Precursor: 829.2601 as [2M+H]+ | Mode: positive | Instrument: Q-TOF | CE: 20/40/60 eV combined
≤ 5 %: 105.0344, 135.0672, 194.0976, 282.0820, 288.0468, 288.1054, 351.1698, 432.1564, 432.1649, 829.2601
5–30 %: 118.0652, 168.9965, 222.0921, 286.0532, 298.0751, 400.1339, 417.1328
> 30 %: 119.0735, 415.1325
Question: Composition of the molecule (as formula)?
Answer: C21H22N2O5S
Question: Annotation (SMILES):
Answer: O=C(OCC(=O)N1CCCC1)c1cccc(S(=O)(=O)N2CCc3ccccc32)c1
